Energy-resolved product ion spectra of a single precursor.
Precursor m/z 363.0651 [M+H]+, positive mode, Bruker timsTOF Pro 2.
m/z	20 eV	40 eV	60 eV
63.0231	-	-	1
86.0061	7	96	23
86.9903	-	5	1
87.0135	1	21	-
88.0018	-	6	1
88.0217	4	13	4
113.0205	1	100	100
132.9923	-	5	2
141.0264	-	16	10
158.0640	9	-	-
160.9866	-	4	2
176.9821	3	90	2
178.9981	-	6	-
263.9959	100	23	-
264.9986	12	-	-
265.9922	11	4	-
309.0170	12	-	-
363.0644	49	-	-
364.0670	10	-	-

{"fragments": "309.0170 C10H11F2N2O3S2+; 263.9959 C9H8F2NO2S2+; 176.9821 C6H3F2O2S+; 88.0217 C3H6NS+; 87.0135 C3H5NS+; 86.0061 C3H4NS+", "formula": "C14H16F2N2O3S2", "smiles": "N(CC1CC1)C(=O)C1CSCN1S(=O)(=O)c1cc(F)cc(F)c1", "name": "N-(cyclopropylmethyl)-3-(3,5-difluorobenzenesulfonyl)-1,3-thiazolidine-4-carboxamide"}
